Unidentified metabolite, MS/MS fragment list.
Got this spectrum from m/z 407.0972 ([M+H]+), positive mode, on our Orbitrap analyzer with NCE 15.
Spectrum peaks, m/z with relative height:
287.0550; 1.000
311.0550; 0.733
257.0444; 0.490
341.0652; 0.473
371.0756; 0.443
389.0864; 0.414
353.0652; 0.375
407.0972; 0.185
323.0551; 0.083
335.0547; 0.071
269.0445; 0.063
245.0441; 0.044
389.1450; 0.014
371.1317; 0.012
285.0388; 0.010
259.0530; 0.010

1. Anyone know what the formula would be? C19H18O10
2. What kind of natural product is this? Shikimates and Phenylpropanoids > Xanthones > Plant xanthones
3. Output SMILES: O=c1c2cc(O)ccc2oc2cc(O)c(C3OC(CO)C(O)C(O)C3O)c(O)c12
4. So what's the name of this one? Neolancerin
5. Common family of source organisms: Hypericaceae
